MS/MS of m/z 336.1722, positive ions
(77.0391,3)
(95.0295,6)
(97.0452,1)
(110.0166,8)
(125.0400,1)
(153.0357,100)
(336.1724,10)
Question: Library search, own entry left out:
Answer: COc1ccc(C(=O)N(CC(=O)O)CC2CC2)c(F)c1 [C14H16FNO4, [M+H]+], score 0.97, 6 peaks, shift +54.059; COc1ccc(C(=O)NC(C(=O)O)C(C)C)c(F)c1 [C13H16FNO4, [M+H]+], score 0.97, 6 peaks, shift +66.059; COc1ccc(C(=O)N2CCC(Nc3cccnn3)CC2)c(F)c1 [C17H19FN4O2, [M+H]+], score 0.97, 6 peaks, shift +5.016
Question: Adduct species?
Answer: [M+H]+
Question: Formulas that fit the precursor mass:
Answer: C17H22FN3O3 (+1.2 ppm), C12H26ClN7S (-2.9 ppm), C20H21N3O2 (+4.6 ppm), C10H19F2N9O2 (+5.8 ppm); 35 CHNOPSFCl formulas within 10 ppm
Question: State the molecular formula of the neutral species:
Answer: C17H22FN3O3
Question: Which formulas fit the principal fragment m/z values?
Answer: 153.0357 C8H6FO2+, 95.0295 C6H4F+
Question: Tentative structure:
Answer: COc1ccc(C(=O)N2CCC3C(C2)NC(=O)N3C(C)C)c(F)c1
Question: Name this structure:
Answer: (3aR,7aS)-5-(2-fluoro-4-methoxybenzoyl)-1-(propan-2-yl)-octahydro-1H-imidazo[4,5-c]pyridin-2-one
Question: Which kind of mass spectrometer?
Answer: Bruker timsTOF Pro 2
Question: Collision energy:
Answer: 20/40/60 eV combined
Question: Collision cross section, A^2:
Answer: 174.6
